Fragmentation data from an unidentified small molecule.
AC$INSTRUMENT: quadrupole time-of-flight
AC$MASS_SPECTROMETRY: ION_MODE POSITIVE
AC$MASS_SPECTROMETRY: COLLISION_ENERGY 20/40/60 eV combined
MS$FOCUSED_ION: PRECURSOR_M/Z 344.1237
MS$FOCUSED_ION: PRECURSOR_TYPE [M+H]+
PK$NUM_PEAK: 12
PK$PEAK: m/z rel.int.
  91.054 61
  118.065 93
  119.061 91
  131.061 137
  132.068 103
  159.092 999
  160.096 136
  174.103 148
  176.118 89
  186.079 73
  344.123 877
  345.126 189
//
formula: C18H18FN3OS
smiles: CCn1c(CNC(=O)CSc2ccc(F)cc2)nc2ccccc21
